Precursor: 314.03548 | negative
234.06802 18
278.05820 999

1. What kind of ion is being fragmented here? [M+Cl]-
2. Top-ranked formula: C14H14ClNO3
3. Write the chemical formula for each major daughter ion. 278.05820 C14H13ClNO3-
4. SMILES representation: c12cccc(Cl)c1CCC2NC(=O)C1CC1C(=O)O
5. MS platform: Orbitrap ID-X
6. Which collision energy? NCE 15%
